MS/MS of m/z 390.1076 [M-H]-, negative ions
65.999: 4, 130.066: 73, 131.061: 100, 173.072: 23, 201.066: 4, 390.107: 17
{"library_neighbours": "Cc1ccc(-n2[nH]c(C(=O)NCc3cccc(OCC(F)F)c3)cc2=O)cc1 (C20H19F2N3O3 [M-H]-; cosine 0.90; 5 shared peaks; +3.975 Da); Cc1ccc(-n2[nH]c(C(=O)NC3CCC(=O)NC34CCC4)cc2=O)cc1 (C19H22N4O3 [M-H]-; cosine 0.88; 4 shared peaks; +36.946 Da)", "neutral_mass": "391.1144", "candidate_formulas": "C19H16F3N3O3 (+1.3 ppm), C16H20F3N3O3S (-7.3 ppm), C16H20ClF2N3O4 (+9.8 ppm); 142 CHNOPSFCl formulas within 10 ppm", "formula": "C19H16F3N3O3", "smiles": "Cc1ccc(-n2[nH]c(C(=O)NCc3ccc(OC(F)F)c(F)c3)cc2=O)cc1", "instrument": "Bruker timsTOF Pro 2", "collision_energy": "40 eV", "ccs": "198.5"}
